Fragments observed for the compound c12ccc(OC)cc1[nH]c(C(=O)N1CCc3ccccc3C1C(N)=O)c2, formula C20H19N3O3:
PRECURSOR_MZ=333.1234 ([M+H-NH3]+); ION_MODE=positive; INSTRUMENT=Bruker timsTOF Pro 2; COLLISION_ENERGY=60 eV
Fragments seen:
ProductMz | relative abundance
105.071 | 0.03
117.058 | 0.04
119.050 | 1.00
132.081 | 0.19
146.061 | 0.30
174.056 | 0.14
Ion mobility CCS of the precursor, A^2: 178.7
